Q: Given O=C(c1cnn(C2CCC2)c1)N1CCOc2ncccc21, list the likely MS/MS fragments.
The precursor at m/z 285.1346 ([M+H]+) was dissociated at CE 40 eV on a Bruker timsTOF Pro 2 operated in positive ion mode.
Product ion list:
- abundant, > 30 %: 95.0247; 149.0714
- less abundant, 5–30 %: 121.0402; 137.0714
